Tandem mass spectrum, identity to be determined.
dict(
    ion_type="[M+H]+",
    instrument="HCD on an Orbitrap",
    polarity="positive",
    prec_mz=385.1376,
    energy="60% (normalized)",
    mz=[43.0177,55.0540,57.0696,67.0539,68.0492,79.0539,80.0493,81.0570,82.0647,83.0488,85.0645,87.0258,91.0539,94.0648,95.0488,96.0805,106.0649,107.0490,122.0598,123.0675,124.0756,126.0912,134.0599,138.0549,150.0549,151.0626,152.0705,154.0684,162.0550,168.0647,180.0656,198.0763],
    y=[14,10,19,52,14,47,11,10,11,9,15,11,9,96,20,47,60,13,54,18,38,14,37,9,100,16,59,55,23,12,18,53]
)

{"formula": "C18H19F3N2O4", "smiles": "O=C(NCC(O)(c1ccccc1)C(F)(F)F)c1coc(C2CCOCC2)n1"}
